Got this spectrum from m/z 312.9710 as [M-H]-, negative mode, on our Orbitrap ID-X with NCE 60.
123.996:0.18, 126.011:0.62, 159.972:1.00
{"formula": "C13H9Cl3N2O", "fragments": "159.972 C6H4Cl2N-, 126.011 C6H5ClN-, 123.996 C6H3ClN-", "class": "Benzenoids > Benzene and substituted derivatives > Halobenzenes", "smiles": "O=C(Nc1ccc(Cl)cc1)Nc1ccc(Cl)c(Cl)c1", "name": "Triclocarban"}
